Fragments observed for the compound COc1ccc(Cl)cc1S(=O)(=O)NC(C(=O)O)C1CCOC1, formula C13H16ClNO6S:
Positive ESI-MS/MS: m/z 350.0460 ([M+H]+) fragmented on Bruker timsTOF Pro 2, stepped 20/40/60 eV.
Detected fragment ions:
>30%: 304.0410 / 204.9726 / 113.0159 / 111.0003 / 101.0604 / 100.0764 / 77.0389 | 5-30%: 157.0059 / 125.9875 / 83.0492 / 82.0652 / 75.0232
Collision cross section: 169.5
